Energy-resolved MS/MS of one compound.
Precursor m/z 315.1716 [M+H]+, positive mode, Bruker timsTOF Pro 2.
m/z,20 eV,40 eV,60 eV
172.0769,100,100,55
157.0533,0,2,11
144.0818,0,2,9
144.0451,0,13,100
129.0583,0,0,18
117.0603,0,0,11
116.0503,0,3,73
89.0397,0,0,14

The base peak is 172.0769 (C11H10NO+) when the collision energy is low and 144.0451 (C9H6NO+) when it is high.
Question: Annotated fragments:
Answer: 172.0769 C11H10NO+; 157.0533 C10H7NO+; 144.0451 C9H6NO+; 129.0583 C9H7N+; 116.0503 C8H6N+
Question: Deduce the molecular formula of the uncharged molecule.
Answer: C18H22N2O3
Question: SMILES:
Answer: CCn1cc(C(=O)N(CC(C)C(=O)O)C2CC2)c2ccccc21
